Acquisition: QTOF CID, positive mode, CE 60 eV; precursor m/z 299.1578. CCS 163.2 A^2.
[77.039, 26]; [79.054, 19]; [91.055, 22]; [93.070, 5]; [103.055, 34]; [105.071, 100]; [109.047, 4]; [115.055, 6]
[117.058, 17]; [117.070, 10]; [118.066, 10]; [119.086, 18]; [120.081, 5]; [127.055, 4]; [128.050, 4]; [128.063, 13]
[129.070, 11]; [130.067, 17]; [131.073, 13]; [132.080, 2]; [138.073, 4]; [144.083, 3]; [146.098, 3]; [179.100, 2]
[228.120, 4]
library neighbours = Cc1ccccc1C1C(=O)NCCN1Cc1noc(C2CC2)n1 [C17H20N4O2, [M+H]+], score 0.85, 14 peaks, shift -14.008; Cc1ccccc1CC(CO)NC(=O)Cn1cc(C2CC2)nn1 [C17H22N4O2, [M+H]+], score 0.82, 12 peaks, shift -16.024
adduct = [M+H]+
formula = C15H20F2N2O2
fragments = 117.058 C5H8FNO+; 103.055 C8H7+; 91.055 C7H7+; 79.054 C6H7+; 77.039 C6H5+
groups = lactam; tertiary amine; benzene ring; piperazine
smiles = Cc1ccccc1C1C(=O)NCCN1CCOCC(F)F
